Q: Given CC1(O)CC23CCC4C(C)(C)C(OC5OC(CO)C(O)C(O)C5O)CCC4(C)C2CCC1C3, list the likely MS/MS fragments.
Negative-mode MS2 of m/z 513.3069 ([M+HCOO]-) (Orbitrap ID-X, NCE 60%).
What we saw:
44.998:100[CHO2-] 59.014:3[C2H3O2-] 71.014:7[C3H3O2-] 85.029:3[C4H5O2-] 101.024:4[C4H5O3-] 113.024:3[C5H5O3-]
